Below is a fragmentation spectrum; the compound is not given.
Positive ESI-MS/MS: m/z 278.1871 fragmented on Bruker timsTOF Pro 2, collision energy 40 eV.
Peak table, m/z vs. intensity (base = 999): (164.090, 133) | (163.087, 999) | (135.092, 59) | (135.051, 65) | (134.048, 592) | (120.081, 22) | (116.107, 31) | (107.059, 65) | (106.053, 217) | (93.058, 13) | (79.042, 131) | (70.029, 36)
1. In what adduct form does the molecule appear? [M+H]+
2. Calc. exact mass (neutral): 277.1790
3. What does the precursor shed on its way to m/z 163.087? C6H13NO
4. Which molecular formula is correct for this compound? C15H23N3O2
5. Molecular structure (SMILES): CCC(NC(=O)N1CCOCC1CC)c1ccncc1
